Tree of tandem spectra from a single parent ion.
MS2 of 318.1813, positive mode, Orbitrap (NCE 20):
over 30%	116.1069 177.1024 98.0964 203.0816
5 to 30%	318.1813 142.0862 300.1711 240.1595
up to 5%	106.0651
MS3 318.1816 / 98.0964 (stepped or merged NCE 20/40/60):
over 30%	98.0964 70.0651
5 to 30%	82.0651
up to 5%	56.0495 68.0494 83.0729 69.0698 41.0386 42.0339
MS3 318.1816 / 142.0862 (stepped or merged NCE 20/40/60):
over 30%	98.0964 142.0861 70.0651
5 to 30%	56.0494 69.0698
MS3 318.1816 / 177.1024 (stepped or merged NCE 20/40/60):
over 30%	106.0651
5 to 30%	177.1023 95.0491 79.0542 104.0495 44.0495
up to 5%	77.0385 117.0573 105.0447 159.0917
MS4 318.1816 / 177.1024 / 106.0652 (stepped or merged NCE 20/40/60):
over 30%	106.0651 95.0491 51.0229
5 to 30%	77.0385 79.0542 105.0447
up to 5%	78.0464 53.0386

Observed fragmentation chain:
C17H24N3O3+, minus C11H12N2O3 gives C6H12N+
C17H24N3O3+, minus C10H12N2O gives C7H12NO2+
C17H24N3O3+, minus C7H11NO2 gives C10H13N2O+, minus C3H5NO gives C7H8N+
1. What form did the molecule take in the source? [M+H]+
2. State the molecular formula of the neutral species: C17H23N3O3
3. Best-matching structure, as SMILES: OC1(C)CCCN(C(=O)NC2CCN(c3ccccc3)C2=O)C1
